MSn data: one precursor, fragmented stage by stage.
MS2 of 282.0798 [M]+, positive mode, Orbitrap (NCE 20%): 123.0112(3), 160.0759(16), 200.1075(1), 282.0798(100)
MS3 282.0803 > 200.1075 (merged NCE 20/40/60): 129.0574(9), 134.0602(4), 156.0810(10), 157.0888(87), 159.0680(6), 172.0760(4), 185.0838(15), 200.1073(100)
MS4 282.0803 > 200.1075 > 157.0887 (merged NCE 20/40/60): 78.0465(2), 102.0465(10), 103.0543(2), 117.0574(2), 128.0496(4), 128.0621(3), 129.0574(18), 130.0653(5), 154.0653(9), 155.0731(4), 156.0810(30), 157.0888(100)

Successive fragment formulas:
C13H16NO4S+ -(H2O3S)-> C13H14NO+ -(C2H3O)-> C11H11N+
- What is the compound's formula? C13H16NO4S+
- Connectivity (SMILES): COc1ccc2c(ccc[n+]2CCCS(=O)(=O)O)c1
